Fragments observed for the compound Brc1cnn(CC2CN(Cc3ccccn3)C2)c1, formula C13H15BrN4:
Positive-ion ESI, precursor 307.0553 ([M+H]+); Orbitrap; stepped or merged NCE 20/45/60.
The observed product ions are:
- major [above 30% of base peak]: 110.0595 121.0756 [C7H9N2+] 307.0549 [C13H16BrN4+]
- moderate [5-30%]: 92.0490 [C6H6N+] 93.0568 [C6H7N+] 119.0599 [C7H7N2+] 161.1070 [C10H13N2+] 198.9863 [C7H8BrN2+] 201.0020 [C7H10BrN2+]
- minor [below 5%]: 55.0539 [C4H7+] 65.0382 [C5H5+] 120.0677 [C7H8N2+] 158.9548 [C4H4BrN2+]
